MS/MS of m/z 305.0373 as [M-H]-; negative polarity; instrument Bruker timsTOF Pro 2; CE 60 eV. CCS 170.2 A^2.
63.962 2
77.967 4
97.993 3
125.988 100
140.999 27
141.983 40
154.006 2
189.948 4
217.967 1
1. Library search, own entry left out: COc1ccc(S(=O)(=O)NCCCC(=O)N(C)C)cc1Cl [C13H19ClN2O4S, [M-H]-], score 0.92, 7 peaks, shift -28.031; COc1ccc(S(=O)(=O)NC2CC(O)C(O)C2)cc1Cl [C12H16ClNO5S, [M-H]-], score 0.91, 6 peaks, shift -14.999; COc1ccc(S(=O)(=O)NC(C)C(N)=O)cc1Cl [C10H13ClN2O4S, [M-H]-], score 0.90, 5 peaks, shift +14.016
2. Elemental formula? C11H15ClN2O4S
3. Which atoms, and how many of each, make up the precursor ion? C11H14ClN2O4S-
4. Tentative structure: COc1ccc(S(=O)(=O)NCCNC(C)=O)cc1Cl
